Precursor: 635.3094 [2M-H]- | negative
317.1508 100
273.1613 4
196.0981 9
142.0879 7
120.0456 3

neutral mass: 318.1580
formula: C17H22N2O4
precursor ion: C34H43N4O8-
fragments: 317.1508 C17H21N2O4-, 273.1613 C16H21N2O2-, 196.0981 C10H14NO3-, 142.0879 C7H12NO2-
smiles: O=C(CCNC(=O)c1ccccc1)NC1(C(=O)O)CCCCC1
instrument: Bruker timsTOF Pro 2
collision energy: 40 eV
ccs: 244.8
